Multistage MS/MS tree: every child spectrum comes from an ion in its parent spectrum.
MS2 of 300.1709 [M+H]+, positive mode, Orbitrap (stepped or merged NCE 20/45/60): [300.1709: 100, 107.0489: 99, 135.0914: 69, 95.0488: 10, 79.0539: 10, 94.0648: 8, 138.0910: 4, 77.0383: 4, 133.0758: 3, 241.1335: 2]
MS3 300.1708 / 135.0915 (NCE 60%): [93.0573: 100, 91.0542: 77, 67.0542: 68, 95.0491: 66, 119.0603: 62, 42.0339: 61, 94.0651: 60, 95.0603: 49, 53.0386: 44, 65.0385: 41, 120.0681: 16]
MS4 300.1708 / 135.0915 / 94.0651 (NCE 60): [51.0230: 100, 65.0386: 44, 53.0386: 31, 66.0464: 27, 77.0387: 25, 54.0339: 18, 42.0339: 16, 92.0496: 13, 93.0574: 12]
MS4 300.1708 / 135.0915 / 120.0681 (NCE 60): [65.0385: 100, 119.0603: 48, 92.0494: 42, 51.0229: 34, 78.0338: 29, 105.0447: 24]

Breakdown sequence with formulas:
C17H22N3O2+, minus C9H11NO2 gives C8H11N2+, minus C2H3N gives C6H8N+
C17H22N3O2+, minus C9H11NO2 gives C8H11N2+, minus CH3 gives C7H8N2+
- What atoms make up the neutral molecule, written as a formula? C17H21N3O2
- Write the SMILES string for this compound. CN(Cc1cccc(O)c1)C(=O)C1CCc2cnn(C)c2C1
